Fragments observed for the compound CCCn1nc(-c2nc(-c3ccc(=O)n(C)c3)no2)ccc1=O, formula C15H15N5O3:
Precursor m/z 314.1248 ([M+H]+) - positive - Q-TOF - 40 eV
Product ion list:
above 30% of base peak	135.0559,151.0505,272.0789,314.1255
5-30%	150.0667,257.0675
below 5%	95.0131,108.0321,109.0526,178.0615,217.0497,229.0726
Collision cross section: 184.0
